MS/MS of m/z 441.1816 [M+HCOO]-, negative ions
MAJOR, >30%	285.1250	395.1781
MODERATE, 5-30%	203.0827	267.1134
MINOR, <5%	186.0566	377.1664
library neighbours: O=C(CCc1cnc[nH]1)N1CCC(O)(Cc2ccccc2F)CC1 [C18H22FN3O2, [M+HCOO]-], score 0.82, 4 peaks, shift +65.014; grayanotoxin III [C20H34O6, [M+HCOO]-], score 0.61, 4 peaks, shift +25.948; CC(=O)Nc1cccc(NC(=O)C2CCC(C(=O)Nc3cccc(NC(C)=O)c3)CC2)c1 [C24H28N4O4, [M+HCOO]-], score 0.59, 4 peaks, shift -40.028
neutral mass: 396.1849
candidate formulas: C19H24N8S (-2.7 ppm), C23H25FN2O3 (-3.8 ppm), C16H30F5O3P (-4.7 ppm); 94 CHNOPSFCl formulas within 10 ppm
formula: C23H25FN2O3
precursor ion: C24H26FN2O5-
rdbe: 12
groups: alcohol, urea, benzene ring, piperidine, furan, aryl fluoride
smiles: CC(NC(=O)N1CCC(O)(Cc2ccc(F)cc2)CC1)c1cc2ccccc2o1
instrument: Bruker timsTOF Pro 2
collision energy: 20 eV
ccs: 209.8
